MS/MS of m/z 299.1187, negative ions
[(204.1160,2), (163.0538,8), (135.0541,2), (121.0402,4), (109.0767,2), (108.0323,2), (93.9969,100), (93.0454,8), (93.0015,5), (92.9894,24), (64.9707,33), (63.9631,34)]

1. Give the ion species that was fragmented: [M-H]-
2. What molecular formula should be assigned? C12H20N4O3S
3. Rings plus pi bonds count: 5
4. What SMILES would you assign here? CNS(=O)(=O)C1CCN(C(=O)c2cn[nH]c2C(C)C)C1
5. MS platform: Bruker timsTOF Pro 2
6. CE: 60 eV
7. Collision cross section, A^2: 167.0
